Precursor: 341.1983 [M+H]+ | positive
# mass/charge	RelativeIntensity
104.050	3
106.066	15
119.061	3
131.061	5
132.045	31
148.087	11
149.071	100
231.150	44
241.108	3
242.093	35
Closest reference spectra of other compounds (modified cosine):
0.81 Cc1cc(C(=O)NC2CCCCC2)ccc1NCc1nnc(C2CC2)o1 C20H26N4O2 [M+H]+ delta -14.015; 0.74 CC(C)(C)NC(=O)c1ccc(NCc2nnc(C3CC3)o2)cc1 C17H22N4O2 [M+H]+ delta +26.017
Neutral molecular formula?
C19H24N4O2
Assign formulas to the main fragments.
242.093 C13H12N3O2+, 231.150 C14H19N2O+, 149.071 C8H9N2O+, 148.087 C8H10N3+, 132.045 C8H6NO+, 131.061 C8H7N2+, 106.066 C7H8N+, 104.050 C7H6N+
What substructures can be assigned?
amide; aniline nitrogen; benzene ring
Give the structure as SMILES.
O=C(NC1CCCCC1)c1ccc(NCc2noc(C3CC3)n2)cc1
Instrument:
Bruker timsTOF Pro 2
Collision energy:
40 eV
CCS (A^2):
197.3
